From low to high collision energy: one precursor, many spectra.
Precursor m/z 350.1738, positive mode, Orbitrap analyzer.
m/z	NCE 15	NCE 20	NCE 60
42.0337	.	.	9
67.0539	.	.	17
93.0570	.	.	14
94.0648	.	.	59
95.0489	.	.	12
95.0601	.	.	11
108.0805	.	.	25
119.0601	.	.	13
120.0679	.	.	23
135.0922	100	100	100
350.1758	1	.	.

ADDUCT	[M+H]+
FORMULA	C17H24ClN5O
SMILES	Cn1cc(CNC2CC(Cn3cc(Cl)cn3)CC2O)c(C2CC2)n1
